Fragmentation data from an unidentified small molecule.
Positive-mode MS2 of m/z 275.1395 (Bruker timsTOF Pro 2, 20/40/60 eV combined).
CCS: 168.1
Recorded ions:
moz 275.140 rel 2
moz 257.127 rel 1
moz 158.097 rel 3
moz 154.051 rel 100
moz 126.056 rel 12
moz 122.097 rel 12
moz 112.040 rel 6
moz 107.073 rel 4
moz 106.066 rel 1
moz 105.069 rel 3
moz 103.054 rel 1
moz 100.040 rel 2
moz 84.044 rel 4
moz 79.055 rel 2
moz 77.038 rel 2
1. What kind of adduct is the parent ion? [M+H]+
2. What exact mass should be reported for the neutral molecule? 274.1317
3. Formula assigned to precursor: C15H19N2O3+
4. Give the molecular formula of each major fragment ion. 154.051 C7H8NO3+, 126.056 C6H8NO2+, 122.097 C8H12N+
5. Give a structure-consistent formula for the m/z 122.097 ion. C8H12N+
6. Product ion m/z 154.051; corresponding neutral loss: C8H11N
7. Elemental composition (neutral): C15H18N2O3
8. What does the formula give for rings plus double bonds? 8
9. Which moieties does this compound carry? amide; imide; benzene ring
10. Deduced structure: Cc1ccc(NC(=O)CCN2C(=O)CCC2=O)cc1C
